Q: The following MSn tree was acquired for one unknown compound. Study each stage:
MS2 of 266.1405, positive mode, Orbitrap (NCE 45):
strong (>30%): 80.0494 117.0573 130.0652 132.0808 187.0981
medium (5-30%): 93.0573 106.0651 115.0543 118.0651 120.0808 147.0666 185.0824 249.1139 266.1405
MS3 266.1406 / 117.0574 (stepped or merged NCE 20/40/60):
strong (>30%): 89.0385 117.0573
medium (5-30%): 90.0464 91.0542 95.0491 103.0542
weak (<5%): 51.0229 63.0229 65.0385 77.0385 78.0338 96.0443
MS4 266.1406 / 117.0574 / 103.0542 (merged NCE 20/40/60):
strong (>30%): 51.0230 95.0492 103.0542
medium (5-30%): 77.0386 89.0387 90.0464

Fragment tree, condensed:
C15H16N5+, minus C7H9N4 gives C8H7N+, minus N gives C8H7+
ADDUCT	[M+H]+
FORMULA	C15H15N5
SMILES	Cc1cc(C#N)nc(N2CCCC2c2cccnc2)n1
